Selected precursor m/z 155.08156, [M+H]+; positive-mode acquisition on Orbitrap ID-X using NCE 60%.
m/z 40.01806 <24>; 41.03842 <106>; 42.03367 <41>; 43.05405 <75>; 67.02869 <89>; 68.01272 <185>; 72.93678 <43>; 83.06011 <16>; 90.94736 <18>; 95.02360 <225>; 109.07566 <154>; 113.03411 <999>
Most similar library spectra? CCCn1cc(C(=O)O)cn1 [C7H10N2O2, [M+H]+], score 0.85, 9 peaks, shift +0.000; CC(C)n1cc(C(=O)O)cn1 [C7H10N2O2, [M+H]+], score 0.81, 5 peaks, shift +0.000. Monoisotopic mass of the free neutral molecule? 154.0742. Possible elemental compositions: C7H10N2O2 (+0.4 ppm). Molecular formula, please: C7H10N2O2. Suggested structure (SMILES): CC(C)n1cnc(C(=O)O)c1.
